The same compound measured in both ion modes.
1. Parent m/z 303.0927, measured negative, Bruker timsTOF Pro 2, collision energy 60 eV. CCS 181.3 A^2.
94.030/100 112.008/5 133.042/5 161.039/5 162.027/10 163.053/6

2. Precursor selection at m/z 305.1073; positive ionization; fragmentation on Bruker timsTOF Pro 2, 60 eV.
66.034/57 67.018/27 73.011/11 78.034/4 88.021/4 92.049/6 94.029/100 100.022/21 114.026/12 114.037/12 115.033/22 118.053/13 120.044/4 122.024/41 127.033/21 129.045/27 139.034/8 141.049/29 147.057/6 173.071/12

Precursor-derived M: 304.1000 from 303.0927 as [M-H]-, 304.1000 from 305.1073 as [M+H]+.
{"formula": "C14H16N4O2S", "fragments": "from the [M-H]- precursor, 163.053 C8H7N2O2-; 133.042 C7H5N2O-; 94.030 C5H4NO-", "smiles": "O=C(c1cc[nH]c(=O)c1)N1CCN(c2nc(C)cs2)CC1", "name": "4-[4-(4-methyl-1,3-thiazol-2-yl)piperazine-1-carbonyl]-1,2-dihydropyridin-2-one"}
